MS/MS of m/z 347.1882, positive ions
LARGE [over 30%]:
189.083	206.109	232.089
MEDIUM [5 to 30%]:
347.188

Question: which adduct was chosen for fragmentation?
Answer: [M+H]+
Question: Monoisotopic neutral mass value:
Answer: 346.1805
Question: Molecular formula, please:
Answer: C18H23FN4O2
Question: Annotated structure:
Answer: Cn1ccnc1C(NC(=O)NC1CCC(O)CC1)c1ccccc1F
Question: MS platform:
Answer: Bruker timsTOF Pro 2
Question: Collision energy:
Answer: 20 eV
Question: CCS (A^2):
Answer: 185.2
